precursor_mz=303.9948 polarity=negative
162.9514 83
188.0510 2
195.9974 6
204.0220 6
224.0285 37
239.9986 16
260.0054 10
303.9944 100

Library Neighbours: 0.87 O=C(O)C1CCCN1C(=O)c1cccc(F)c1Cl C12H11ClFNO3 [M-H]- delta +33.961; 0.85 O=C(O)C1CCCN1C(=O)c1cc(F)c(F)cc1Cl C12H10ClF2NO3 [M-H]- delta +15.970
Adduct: [M-H]-
Candidate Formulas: C12H10Cl2FNO3 (-0.3 ppm), C9H11Cl2F2NO4 (-4.1 ppm), C8H3ClF3N7O (-6.2 ppm), C11H13ClNO3PS (-7.1 ppm), C9HF2N9S (-7.5 ppm); 64 CHNOPSFCl formulas within 10 ppm
Formula: C12H10Cl2FNO3
Precursor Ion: C12H9Cl2FNO3-
Fragments: 239.9986 C11H8Cl2NO-, 224.0285 C11H8ClFNO-, 162.9514 C6H2Cl2F-
Rdbe: 7
Groups: carboxylic acid, amide, benzene ring, pyrrolidine, aryl fluoride, aryl chloride
Smiles: O=C(O)C1CCCN1C(=O)c1cc(F)c(Cl)cc1Cl
Instrument: Bruker timsTOF Pro 2
Collision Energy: 20 eV
Ccs: 162.2
